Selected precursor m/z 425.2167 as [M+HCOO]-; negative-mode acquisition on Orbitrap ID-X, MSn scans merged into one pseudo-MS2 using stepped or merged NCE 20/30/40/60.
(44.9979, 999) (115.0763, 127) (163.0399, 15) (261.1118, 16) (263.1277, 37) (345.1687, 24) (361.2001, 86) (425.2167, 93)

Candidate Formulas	C22H33FO2S (-0.1 ppm), C10H25F5N10 (+0.3 ppm), C21H32O6 (-3.7 ppm), C17H28F4N4O (-3.8 ppm); 19 CHNOPSFCl formulas within 5 ppm
Formula	C21H32O6
Fragments	361.2001 C21H29O5-; 115.0763 C6H11O2-; 44.9979 CHO2-
Groups	ester, lactone, alcohol
Smiles	CCCCCC(=O)OC1C=C2C(=O)OCC2(O)C2(C)CCC(O)C(C)(C)C12
